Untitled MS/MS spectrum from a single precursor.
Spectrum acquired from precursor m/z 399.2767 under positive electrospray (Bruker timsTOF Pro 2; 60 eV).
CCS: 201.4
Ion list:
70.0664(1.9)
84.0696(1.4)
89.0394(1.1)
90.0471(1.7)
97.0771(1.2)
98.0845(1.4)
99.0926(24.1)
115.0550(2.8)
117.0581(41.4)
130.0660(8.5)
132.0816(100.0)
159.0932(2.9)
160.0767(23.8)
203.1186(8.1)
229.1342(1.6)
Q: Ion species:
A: [M+H]+
Q: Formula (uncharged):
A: C23H34N4O2
Q: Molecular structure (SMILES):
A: CC1CCC(NC(=O)CN2CCN(C(=O)C3CCCc4cccnc43)CC2)CC1
